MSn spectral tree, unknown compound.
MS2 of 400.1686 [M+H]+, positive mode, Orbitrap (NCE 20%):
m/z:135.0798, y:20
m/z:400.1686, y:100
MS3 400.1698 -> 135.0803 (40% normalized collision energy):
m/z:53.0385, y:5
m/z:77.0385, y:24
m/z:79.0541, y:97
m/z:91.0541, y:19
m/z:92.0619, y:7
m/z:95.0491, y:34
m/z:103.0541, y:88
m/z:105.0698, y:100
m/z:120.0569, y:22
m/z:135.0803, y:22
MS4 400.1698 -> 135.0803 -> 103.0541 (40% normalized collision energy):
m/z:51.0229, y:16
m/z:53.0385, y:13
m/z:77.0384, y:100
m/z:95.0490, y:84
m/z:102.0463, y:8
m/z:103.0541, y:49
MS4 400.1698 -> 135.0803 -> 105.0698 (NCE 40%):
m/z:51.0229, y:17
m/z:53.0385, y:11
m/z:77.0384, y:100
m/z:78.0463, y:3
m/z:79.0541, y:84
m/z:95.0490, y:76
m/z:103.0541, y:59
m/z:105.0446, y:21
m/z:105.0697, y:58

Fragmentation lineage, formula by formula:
C21H26N3O3S+ -(C12H15N3O2S)-> C9H11O+ -(CH4O)-> C8H7+
C21H26N3O3S+ -(C12H15N3O2S)-> C9H11O+ -(CH2O)-> C8H9+
Question: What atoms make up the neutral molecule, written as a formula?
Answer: C21H25N3O3S
Question: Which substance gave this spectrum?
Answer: 2-(4-methoxyphenyl)-N-{2-[4-(1-methyl-1H-pyrazol-5-yl)phenyl]ethyl}ethane-1-sulfonamide
Question: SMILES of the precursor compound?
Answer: COc1ccc(CCS(=O)(=O)NCCc2ccc(-c3ccnn3C)cc2)cc1
